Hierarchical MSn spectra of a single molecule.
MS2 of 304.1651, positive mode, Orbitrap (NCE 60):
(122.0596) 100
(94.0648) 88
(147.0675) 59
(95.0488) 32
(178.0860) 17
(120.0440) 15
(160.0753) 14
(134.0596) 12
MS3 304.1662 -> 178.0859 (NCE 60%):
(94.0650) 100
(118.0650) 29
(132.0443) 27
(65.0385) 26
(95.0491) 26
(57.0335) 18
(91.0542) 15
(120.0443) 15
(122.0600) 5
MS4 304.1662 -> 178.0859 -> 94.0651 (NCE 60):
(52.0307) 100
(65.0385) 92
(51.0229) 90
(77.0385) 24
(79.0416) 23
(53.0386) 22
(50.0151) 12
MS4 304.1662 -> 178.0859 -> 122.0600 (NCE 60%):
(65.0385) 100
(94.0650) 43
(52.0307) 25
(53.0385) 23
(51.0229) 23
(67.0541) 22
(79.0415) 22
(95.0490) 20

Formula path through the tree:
C16H22N3O3+ -(C6H10N2O)-> C10H12NO2+ -(C4H4O2)-> C6H8N+
C16H22N3O3+ -(C6H10N2O)-> C10H12NO2+ -(C3H4O)-> C7H8NO+
1. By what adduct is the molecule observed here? [M+H]+
2. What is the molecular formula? C16H21N3O3
3. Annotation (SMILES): N1(Cc2nc(CC(C)C)no2)CC(CO)Oc2ccccc21
